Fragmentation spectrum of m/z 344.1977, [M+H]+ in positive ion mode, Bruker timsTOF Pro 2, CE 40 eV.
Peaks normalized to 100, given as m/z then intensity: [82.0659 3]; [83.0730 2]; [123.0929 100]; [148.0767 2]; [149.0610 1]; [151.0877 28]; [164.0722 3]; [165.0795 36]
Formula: C19H25N3O3
Groups: amide; benzene ring; pyrazole
Smiles: CCOc1cc2c(cc1NC(=O)Cc1c(C)nn(C)c1C)OC(C)C2
Name: N-(5-ethoxy-2-methyl-2,3-dihydro-1-benzofuran-6-yl)-2-(1,3,5-trimethyl-1H-pyrazol-4-yl)acetamide
